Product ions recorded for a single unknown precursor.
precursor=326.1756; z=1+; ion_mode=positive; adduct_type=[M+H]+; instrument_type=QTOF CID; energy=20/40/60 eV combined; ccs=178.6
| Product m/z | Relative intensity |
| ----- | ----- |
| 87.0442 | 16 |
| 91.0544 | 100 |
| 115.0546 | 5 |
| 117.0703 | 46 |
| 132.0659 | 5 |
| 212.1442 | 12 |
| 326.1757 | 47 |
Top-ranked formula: C20H23NO3
What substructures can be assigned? amide; benzene ring
Structure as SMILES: O=C(NCC(Cc1ccccc1)c1ccccc1)C1COCCO1
